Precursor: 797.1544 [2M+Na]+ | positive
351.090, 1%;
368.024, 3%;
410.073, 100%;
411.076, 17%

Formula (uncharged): C17H17N5O2S2
Instrument: Bruker timsTOF Pro 2
Which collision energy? 60 eV
Collision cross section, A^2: 272.7
